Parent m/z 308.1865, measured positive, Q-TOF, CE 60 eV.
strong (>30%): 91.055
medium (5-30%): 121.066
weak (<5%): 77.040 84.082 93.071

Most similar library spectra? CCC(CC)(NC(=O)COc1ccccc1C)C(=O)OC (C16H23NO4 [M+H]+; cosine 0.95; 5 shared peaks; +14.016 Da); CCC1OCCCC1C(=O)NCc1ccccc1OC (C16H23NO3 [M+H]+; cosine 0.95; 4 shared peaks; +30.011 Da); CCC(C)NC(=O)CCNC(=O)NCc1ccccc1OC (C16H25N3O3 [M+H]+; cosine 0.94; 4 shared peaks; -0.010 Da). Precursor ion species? [M+H]+. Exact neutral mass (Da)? 307.1784. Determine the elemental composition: C17H25NO4. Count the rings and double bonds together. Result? 6. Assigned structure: C1C(COC)OC(C)(C)CN1C(=O)Cc1ccccc1OC.
